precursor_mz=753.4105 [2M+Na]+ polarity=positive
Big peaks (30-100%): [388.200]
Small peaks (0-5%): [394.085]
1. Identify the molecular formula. C22H27N3O2
2. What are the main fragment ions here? 388.200 C22H27N3NaO2+
3. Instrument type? Bruker timsTOF Pro 2
4. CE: 40 eV
5. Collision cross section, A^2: 269.1
